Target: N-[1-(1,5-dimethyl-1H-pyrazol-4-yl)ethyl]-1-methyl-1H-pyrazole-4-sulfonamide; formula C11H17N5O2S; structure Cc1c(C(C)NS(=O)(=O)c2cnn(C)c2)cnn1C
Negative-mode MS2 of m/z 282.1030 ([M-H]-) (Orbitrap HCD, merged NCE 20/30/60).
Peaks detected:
{77.9650, 53}(NO2S-) {81.0453, 16}(C4H5N2-) {160.0179, 100}(C4H6N3O2S-) {282.1024, 13}(C11H16N5O2S-)
